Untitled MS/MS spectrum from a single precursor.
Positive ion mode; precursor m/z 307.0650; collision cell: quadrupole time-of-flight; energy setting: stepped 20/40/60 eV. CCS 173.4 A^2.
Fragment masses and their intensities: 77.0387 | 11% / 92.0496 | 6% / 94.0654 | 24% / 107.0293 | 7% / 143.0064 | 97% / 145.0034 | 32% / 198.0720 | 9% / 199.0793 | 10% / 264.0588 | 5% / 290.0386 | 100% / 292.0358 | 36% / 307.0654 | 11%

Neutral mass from [M+H]+: 307.0650 - 1.0073 = 306.0577 Da.
formula_candidates=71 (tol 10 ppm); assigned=C15H12ClFN2O2; error=+1.9 ppm; rdbe=10
Consistent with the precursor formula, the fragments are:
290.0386 C15H10ClFNO2+, loss of ammonia (H3N)
199.0793 C13H10FN+, loss of C2H3ClNO2
198.0720 C13H9FN+, loss of C2H4ClNO2
143.0064 C7H5ClF+, loss of C8H8N2O2
107.0293 C7H4F+, loss of C8H9ClN2O2
94.0654 C6H8N+, loss of C9H5ClFNO2
77.0387 C6H5+, loss of C9H8ClFN2O2; phenyl
Correct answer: NC(=O)c1cccc(NC(=O)Cc2c(F)cccc2Cl)c1 with formula C15H12ClFN2O2
